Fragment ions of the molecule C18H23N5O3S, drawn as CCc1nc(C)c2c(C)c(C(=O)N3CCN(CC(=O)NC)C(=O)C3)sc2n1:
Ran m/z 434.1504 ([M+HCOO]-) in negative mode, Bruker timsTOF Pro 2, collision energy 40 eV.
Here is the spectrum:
ion 191.0650: 100 (C10H11N2S-)
ion 113.0361: 43 (C4H5N2O2-)
ion 274.0641: 30 (C13H12N3O2S-)
ion 196.0720: 24 (C8H10N3O3-)
ion 139.0517: 11 (C6H7N2O2-)
ion 165.0294: 9 (C7H5N2O3-)
ion 203.0652: 4 (C11H11N2S-)
CCS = 207.8
